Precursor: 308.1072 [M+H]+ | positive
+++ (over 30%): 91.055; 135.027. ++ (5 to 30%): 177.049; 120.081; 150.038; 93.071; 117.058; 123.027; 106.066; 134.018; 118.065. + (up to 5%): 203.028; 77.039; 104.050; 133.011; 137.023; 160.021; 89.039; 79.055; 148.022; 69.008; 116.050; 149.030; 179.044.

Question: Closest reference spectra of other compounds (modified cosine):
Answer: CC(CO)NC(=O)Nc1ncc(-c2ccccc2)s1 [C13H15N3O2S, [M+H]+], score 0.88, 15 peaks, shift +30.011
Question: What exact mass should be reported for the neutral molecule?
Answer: 307.0991
Question: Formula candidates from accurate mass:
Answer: C12H11F2N7O (+2.0 ppm), C14H17N3O3S (+2.8 ppm), C17H13F4N (+4.9 ppm), C11H21N3O3S2 (-8.2 ppm), C15H18NO4P (+8.4 ppm); 47 CHNOPSFCl formulas within 10 ppm
Question: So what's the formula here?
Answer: C14H17N3O3S
Question: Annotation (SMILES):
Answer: CC(CO)(CO)NC(=O)Nc1ncc(-c2ccccc2)s1
Question: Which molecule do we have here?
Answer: 3-(1,3-dihydroxy-2-methylpropan-2-yl)-1-(5-phenyl-1,3-thiazol-2-yl)urea
Question: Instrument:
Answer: Bruker timsTOF Pro 2
Question: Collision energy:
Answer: 60 eV
Question: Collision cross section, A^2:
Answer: 171.9
